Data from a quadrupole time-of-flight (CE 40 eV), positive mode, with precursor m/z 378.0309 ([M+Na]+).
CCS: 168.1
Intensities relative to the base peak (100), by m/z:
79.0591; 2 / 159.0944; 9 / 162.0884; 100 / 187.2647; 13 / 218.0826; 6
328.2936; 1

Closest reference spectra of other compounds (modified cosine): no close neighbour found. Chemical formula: C15H18BrNO4. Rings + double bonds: 7. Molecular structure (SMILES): CC(Oc1cccc(Br)c1)C(=O)N1CCC(C)(C(=O)O)C1.
